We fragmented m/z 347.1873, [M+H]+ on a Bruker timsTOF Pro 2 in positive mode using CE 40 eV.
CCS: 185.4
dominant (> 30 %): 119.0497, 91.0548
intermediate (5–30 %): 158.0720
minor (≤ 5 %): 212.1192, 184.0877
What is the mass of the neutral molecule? 346.1794
Best-matching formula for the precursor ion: C21H23N4O+
Q: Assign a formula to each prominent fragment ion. 158.0720 C9H8N3+; 119.0497 C8H7O+; 91.0548 C7H7+
Annotation, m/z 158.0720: C9H8N3+
For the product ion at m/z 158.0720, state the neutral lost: C12H15NO
Deduce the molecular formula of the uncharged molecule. C21H22N4O
Q: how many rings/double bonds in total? 13
Q: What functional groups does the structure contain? amide, benzene ring, piperidine
Output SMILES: c1ccc(C(=O)NC2CCN(c3cnc4ccccc4n3)CC2)c(C)c1
